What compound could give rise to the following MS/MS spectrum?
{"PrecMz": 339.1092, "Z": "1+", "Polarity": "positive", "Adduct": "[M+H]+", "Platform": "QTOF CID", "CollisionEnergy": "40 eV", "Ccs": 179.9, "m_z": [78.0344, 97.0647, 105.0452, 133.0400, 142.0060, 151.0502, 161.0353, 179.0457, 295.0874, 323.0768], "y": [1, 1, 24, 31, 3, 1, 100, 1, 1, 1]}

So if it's [M+H]+, the molecule itself is 339.1092 - 1.0073 = 338.1019 Da.
Formula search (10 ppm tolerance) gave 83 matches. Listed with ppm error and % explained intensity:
C10H14N10O2S -0.8 ppm, 100%
C17H14N4O4 +1.2 ppm, 100%
C12H15ClN8O2 +3.8 ppm, 100%
Candidate C17H14N4O4 preferred (+1.2 ppm, RDBE 13); candidates such as C10H14N10O2S achieve the same coverage only with more heteroatom kinds.
Top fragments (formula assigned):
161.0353 C8H5N2O2+, loss of C9H10N2O2
133.0400 C7H5N2O+, loss of C10H10N2O3
105.0452 C6H5N2+, loss of C11H10N2O4
Annotation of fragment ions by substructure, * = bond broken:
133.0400 *c1cccc2[nH]c(=O)[nH]c12
Identified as 4-[3-(3,4-dimethoxyphenyl)-1,2,4-oxadiazol-5-yl]-2,3-dihydro-1H-1,3-benzodiazol-2-one (C17H14N4O4); SMILES: n1oc(-c2cccc3[nH]c(=O)[nH]c23)nc1-c1ccc(OC)c(OC)c1
